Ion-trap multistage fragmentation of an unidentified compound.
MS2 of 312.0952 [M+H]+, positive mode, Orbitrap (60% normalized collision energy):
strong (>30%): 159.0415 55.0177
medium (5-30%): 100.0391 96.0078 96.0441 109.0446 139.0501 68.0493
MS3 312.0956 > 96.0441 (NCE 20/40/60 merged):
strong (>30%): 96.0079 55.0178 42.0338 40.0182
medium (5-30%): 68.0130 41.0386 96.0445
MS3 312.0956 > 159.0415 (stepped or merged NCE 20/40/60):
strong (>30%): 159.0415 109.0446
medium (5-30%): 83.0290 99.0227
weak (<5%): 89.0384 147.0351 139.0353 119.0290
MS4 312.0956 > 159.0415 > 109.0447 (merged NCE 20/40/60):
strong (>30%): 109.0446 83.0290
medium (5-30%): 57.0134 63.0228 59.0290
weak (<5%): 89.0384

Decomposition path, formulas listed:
C14H13F3N3O2+ -(C6H7N3O2)-> C8H6F3+ -(CF2)-> C7H6F+
- Give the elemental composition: C14H12F3N3O2
- Structure, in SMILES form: COc1ncc(C(=O)NCc2ccccc2C(F)(F)F)cn1
- Which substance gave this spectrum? 2-METHOXY-N-{[2-(TRIFLUOROMETHYL)PHENYL]METHYL}PYRIMIDINE-5-CARBOXAMIDE
